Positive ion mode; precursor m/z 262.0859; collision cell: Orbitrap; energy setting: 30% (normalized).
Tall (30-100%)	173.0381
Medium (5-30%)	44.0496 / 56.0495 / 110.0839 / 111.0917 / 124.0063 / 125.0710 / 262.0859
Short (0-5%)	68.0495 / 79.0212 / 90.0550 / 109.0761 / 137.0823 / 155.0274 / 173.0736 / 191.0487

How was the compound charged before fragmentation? [M+H]+. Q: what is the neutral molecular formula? C9H15N3O4S. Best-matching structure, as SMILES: Cc1nn(C)c(C)c1S(=O)(=O)N(C)CC(=O)O.
